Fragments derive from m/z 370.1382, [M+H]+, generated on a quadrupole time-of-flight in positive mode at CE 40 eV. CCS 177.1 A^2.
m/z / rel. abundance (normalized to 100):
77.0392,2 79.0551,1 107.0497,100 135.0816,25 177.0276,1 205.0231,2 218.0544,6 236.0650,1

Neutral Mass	369.1300
Precursor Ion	C17H19F3N3O3+
Fragments	218.0544 C8H7F3N3O+, 107.0497 C7H7O+
Diagnostic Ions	107.0497 = hydroxybenzyl
Formula	C17H18F3N3O3
Rdbe	9
Groups	amide; phenol; benzene ring; trifluoromethyl
Smiles	CC(Cc1ccc(O)cc1)N(C)C(=O)c1ccc(OCC(F)(F)F)nn1
